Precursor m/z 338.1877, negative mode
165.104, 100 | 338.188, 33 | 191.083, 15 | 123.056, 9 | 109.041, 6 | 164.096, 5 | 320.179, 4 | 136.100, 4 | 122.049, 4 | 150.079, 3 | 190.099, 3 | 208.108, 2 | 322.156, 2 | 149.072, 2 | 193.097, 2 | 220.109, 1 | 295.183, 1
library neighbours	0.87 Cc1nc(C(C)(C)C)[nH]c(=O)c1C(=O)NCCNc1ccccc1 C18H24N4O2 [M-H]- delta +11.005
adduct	[M-H]-
candidate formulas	C20H25N3O2 (+0.9 ppm), C12H30ClN7S (-6.5 ppm), C12H26FN5O5 (+9.4 ppm), C15H23F2N7 (-9.8 ppm); 29 CHNOPSFCl formulas within 10 ppm
formula	C20H25N3O2
precursor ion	C20H24N3O2-
name	2-tert-butyl-4-methyl-N-[2-(2-methylphenyl)cyclopropyl]-6-oxo-1,6-dihydropyrimidine-5-carboxamide
smiles	Cc1ccccc1C1CC1NC(=O)c1c(C)nc(C(C)(C)C)[nH]c1=O
instrument	Bruker timsTOF Pro 2
collision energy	40 eV
ccs	195.0
